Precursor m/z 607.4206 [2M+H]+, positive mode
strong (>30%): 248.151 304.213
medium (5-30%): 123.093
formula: C16H25N5O
fragments: 304.213 C16H26N5O+, 248.151 C12H18N5O+, 123.093 C7H11N2+
groups: amide, pyrazole
smiles: Cc1n[nH]c(C)c1CCNC(=O)c1cc(C)n(C(C)(C)C)n1
instrument: Bruker timsTOF Pro 2
collision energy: 40 eV
ccs: 250.2
